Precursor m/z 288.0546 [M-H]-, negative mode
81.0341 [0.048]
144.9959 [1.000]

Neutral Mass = 289.0620
Candidate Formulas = C11H15NO6S (-0.5 ppm), C7H12ClN9S (-2.1 ppm), C9H15ClF3N3S (-3.0 ppm); 19 CHNOPSFCl formulas within 5 ppm
Formula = C11H15NO6S
Smiles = o1c(C(=O)O)cc(S(=O)(=O)N2CC(O)(CC)C2)c1C
Instrument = Orbitrap ID-X
Collision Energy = NCE 15%
